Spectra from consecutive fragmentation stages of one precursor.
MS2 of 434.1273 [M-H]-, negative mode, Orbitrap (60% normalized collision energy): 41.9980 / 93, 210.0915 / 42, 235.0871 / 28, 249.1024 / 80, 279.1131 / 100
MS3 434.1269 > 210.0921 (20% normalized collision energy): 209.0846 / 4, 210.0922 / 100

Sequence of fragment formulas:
C24H21ClN3O3- -(C10H9ClN2O2)-> C14H12NO-
Deduce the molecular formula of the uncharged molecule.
C24H22ClN3O3
2D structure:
Cc1ccc(C(=O)Nc2ccc(C(=O)NCCNC(=O)c3ccccc3Cl)cc2)cc1
